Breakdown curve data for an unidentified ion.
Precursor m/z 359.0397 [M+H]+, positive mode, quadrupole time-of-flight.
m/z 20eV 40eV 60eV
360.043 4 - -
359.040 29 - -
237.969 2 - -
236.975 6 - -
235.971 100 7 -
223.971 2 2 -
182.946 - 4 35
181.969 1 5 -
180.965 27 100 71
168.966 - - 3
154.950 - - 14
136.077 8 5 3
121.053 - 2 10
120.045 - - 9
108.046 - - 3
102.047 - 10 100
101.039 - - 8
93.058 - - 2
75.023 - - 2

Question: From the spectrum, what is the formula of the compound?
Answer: C17H15BrN2O2
Question: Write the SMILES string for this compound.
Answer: COc1ccccc1NCc1ncc(-c2ccccc2Br)o1
